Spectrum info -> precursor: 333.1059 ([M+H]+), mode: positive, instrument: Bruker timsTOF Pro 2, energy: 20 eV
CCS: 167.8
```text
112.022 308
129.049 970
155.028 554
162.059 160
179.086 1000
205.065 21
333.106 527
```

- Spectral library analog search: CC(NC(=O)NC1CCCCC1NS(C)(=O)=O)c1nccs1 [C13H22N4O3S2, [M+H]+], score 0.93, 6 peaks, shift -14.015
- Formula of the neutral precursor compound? C12H20N4O3S2
- Which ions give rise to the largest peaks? 179.086 C6H15N2O2S+, 162.059 C6H12NO2S+, 155.028 C6H7N2OS+, 129.049 C5H9N2S+, 112.022 C5H6NS+
- Functional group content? sulfonamide, urea, piperidine, thiazole
- State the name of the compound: 1-(1-methanesulfonylpiperidin-3-yl)-3-[(4-methyl-1,3-thiazol-2-yl)methyl]urea
- What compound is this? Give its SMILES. Cc1csc(CNC(=O)NC2CCCN(S(C)(=O)=O)C2)n1
